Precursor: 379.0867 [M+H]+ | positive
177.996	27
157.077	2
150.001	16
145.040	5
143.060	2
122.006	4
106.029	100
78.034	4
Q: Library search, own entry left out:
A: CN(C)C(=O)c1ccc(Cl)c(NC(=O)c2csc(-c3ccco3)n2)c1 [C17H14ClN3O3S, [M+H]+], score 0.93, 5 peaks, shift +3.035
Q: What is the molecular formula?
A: C19H14N4O3S
Q: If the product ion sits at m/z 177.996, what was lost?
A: C11H11N3O
Q: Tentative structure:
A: Cc1cc(=O)[nH]c(-c2cccc(NC(=O)c3csc(-c4ccco4)n3)c2)n1
Q: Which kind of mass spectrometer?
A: Bruker timsTOF Pro 2
Q: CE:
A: 60 eV
Q: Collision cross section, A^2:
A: 195.5
